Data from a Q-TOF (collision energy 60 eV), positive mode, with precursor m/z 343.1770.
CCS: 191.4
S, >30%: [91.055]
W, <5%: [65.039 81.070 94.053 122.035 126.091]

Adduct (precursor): [M+H]+. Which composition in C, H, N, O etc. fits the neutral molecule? C18H22N4O3. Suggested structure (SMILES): C1(C(=O)O)CCC(NC(=O)Nc2cnn(Cc3ccccc3)c2)CC1.
